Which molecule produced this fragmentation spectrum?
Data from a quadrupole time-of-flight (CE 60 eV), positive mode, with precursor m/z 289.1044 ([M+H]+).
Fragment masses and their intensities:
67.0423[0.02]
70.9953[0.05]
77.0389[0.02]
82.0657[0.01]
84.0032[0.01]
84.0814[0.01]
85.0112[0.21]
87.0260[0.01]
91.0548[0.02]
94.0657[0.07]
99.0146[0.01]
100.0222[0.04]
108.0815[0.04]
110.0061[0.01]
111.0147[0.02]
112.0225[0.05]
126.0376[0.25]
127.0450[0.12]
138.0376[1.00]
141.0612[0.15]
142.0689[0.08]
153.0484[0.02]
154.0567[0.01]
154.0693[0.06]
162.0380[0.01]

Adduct [M+H]+ -> M = 289.1044 - 1.0073 = 288.0971 Da
formula_candidates=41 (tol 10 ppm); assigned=C12H20N2O2S2; error=+1.7 ppm; rdbe=4
Candidate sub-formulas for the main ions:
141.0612 C7H11NS+, loss of C5H10NO2S
138.0376 C7H8NS+, loss of C5H13NO2S
127.0450 C6H9NS+, loss of C6H12NO2S
126.0376 C6H8NS+, loss of C6H13NO2S
85.0112 C4H5S+, loss of C8H16N2O2S
Explained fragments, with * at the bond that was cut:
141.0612 *Cc1csc(C(C)C)n1
138.0376 *Cc1csc(C(C)C)n1
127.0450 *c1csc(C(C)C)n1
126.0376 *c1csc(C(C)C)n1
Spectrum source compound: CC(C)c1nc(CCNS(=O)(=O)C2(C)CC2)cs1, C12H20N2O2S2.
